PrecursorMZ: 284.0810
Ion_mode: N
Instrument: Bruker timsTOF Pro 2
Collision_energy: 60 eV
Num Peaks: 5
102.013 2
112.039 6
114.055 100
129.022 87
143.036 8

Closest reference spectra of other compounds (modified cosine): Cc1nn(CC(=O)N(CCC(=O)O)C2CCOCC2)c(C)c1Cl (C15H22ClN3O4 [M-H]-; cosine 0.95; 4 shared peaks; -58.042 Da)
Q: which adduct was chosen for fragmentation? [M-H]-
Neutral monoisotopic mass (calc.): 285.0880
Provide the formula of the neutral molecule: C12H16ClN3O3
Canonical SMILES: Cc1nn(CC(=O)N2CCC(C(=O)O)C2)c(C)c1Cl
